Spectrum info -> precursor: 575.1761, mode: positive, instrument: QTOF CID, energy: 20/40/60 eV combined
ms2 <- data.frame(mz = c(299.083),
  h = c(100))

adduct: [2M+Na]+
neutral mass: 276.0932
formula: C14H16N2O2S
